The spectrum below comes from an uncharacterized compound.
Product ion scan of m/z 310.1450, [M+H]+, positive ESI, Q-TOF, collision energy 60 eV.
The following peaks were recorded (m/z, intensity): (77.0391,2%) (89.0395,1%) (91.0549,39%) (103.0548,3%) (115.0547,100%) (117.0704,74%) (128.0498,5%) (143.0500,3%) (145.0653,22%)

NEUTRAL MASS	309.1365
PRECURSOR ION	C19H20NO3+
FRAGMENTS	145.0653 C10H9O+; 128.0498 C9H6N+; 117.0704 C9H9+; 115.0547 C9H7+; 91.0549 C7H7+
FORMULA	C19H19NO3
RDBE	11
GROUPS	carboxylic acid, amide, benzene ring
SMILES	CC(C(=O)O)c1cccc(NC(=O)c2cccc3c2CCC3)c1
